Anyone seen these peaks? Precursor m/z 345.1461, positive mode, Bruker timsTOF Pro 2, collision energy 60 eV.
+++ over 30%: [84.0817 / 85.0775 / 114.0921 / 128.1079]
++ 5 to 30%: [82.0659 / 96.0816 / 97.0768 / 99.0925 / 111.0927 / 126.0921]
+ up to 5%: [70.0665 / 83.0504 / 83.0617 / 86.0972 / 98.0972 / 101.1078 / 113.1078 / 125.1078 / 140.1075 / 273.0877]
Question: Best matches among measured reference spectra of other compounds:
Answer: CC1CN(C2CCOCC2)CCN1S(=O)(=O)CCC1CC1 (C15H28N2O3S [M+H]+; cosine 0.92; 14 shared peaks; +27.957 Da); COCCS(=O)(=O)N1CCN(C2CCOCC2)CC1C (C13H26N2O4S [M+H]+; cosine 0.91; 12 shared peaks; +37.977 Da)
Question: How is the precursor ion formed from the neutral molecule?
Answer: [M+H]+
Question: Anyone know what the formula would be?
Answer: C13H23F3N2O3S
Question: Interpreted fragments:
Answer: 128.1079 C7H14NO+, 126.0921 C7H12NO+, 114.0921 C6H12NO+, 96.0816 C6H10N+, 84.0817 C5H10N+
Question: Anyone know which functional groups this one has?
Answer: tertiary amine, sulfonamide, piperazine, trifluoromethyl
Question: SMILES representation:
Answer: CC1CN(C2CCOCC2)CCN1S(=O)(=O)CCC(F)(F)F
